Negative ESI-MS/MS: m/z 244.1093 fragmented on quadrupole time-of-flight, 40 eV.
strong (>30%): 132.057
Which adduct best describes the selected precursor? [M-H]-
Exact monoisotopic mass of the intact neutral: 245.1164
Give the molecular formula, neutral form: C13H15N3O2
What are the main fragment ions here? 132.057 C7H6N3-
Determine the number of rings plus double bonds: 8
Output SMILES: O=C(Nc1nc2ccccc2[nH]1)C1CCOCC1
Which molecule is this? N-(1H-1,3-benzodiazol-2-yl)oxane-4-carboxamide
